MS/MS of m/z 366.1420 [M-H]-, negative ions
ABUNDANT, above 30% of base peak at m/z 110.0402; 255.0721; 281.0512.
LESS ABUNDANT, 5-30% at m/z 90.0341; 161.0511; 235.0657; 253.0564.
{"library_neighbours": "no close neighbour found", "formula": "C21H19F2N3O", "fragments": "255.0721 C15H9F2N2-, 253.0564 C15H7F2N2-, 235.0657 C15H8FN2-, 110.0402 C6H5FN-, 90.0341 C6H4N-", "smiles": "O=C(c1cnc2ccc(F)cc2c1Nc1cccc(F)c1)N1CCCCC1", "instrument": "Orbitrap ID-X", "collision_energy": "60% (normalized)"}
